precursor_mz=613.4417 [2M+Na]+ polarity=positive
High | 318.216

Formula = C16H29N3O2
Fragments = 318.216 C16H29N3NaO2+
Instrument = Bruker timsTOF Pro 2
Collision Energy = 60 eV
Ccs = 248.4
